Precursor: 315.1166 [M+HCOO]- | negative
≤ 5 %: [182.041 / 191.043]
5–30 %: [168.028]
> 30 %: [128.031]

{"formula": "C13H16F2N2O2", "precursor_ion": "C14H17F2N2O4-", "fragments": "168.028 C8H4F2NO-, 128.031 C6H4F2N-", "rdbe": "6", "smiles": "O=C(CCN1CCOCC1)Nc1ccc(F)c(F)c1", "instrument": "Bruker timsTOF Pro 2", "collision_energy": "60 eV", "ccs": "171.5"}
